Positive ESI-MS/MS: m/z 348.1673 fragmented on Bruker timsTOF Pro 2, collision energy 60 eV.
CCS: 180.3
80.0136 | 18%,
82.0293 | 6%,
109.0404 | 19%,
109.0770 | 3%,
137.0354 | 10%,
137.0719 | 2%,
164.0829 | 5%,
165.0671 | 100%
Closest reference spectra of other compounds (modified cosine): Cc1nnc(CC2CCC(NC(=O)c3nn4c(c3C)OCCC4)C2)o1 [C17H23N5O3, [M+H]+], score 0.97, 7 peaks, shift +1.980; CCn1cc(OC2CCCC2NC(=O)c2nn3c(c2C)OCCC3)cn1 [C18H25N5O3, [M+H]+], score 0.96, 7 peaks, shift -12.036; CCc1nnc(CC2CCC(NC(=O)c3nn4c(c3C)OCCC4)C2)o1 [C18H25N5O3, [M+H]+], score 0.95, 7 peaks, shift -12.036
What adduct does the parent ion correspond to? [M+H]+
Give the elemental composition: C16H21N5O4
Can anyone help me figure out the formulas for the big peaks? 165.0671 C8H9N2O2+, 164.0829 C8H10N3O+, 137.0354 C6H5N2O2+, 109.0404 C5H5N2O+, 82.0293 C4H4NO+, 80.0136 C4H2NO+
Q: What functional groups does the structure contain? amide; pyrazole
Enter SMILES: Cc1c(C(=O)NC2COCC2Oc2cnn(C)c2)nn2c1OCCC2
